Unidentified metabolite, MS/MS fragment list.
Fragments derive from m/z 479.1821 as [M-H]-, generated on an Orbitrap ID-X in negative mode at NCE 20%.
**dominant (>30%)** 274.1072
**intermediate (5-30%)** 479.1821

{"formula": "C26H28N2O7", "smiles": "CC(=O)N1CCC2(CC1)CC(=O)c1ccc(OCC(=O)NC(Cc3ccccc3)C(=O)O)cc1O2"}
